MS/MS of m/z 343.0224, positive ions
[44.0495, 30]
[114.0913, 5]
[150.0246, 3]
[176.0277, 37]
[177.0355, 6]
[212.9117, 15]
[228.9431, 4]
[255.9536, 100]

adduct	[M+H]+
formula	C12H15BrN4OS
fragments	255.9536 C8H7BrN3S+; 212.9117 C6H2BrN2S+; 177.0355 C8H7N3S+; 176.0277 C8H6N3S+; 44.0495 C2H6N+
smiles	Brc1cc2ncnc(NCCN3CCOCC3)c2s1
name	6-bromo-N-[2-(morpholin-4-yl)ethyl]thieno[3,2-d]pyrimidin-4-amine
instrument	Orbitrap ID-X
collision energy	NCE 60%
